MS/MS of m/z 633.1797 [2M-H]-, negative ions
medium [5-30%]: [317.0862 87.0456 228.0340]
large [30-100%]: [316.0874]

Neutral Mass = 317.0933
Formula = C13H19NO6S
Fragments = 228.0340 C9H10NO4S-, 87.0456 C4H7O2-
Smiles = CC(C)(C(=O)O)C1(O)CCN(S(=O)(=O)c2ccoc2)CC1
Instrument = Bruker timsTOF Pro 2
Collision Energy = stepped 20/40/60 eV
Ccs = 239.1
